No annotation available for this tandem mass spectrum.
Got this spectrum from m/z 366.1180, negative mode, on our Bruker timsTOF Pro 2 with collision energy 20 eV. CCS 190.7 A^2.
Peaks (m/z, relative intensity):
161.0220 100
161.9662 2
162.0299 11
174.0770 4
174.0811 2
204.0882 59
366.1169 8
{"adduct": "[M-H]-", "formula": "C16H16F3N5O2", "smiles": "Cc1cc(NCC(O)COc2cccc(C(F)(F)F)c2)n2ncnc2n1", "name": "1-({5-methyl-[1,2,4]triazolo[1,5-a]pyrimidin-7-yl}amino)-3-[3-(trifluoromethyl)phenoxy]propan-2-ol"}
